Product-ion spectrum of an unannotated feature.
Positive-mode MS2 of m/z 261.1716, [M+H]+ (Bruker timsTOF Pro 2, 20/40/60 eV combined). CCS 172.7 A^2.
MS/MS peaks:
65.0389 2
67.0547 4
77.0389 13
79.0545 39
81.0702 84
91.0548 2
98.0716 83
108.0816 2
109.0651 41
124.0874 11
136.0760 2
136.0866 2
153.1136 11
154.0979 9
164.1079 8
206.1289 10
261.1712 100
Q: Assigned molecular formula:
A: C14H20N4O
Q: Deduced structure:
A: C1CC1C1CC1C(=O)N1CC(n2nc(C)nc2C)C1
